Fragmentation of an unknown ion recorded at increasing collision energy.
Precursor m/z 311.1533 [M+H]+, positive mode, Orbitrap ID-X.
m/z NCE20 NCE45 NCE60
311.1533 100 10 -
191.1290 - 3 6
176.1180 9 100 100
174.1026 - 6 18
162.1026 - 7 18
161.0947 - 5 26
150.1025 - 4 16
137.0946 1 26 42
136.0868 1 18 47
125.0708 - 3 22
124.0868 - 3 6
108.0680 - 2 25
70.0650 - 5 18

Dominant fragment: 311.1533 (C14H23N4O2S+) at low energy, 176.1180 (C10H14N3+) at high energy.
Question: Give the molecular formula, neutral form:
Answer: C14H22N4O2S
Question: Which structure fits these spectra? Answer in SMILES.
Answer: Cc1cc(C)nc(N2CCC(N(C)S(=O)(=O)C3CC3)C2)n1
